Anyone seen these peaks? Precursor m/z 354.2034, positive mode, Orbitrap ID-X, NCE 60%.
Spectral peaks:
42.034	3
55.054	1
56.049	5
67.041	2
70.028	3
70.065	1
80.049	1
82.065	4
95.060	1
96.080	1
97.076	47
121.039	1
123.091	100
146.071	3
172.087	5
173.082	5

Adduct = [M+H]+
Formula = C18H23N7O
Smiles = Cc1c(C(C)NC(=O)N2CCN(c3ccc(C#N)cn3)CC2)cnn1C
